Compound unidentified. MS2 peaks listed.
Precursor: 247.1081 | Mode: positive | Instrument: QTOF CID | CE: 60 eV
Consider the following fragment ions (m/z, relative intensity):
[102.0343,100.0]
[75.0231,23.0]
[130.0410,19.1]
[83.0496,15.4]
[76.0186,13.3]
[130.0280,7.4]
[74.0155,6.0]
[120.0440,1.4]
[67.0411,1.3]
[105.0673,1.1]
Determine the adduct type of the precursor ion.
[M+H]+
Formula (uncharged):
C13H14N2O3
Enter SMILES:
N#Cc1cccc(C(=O)NCC2(O)CCOC2)c1
